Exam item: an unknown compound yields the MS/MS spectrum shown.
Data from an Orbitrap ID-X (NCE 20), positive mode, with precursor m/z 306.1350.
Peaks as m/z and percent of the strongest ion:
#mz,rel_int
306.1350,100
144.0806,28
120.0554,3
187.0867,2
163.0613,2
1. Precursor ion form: [M+H]+
2. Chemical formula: C17H15N5O
3. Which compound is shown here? N-[2-(1H-indol-3-yl)ethyl]imidazo[1,2-b]pyridazine-6-carboxamide
4. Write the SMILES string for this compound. O=C(NCCc1c[nH]c2ccccc12)c1ccc2nccn2n1
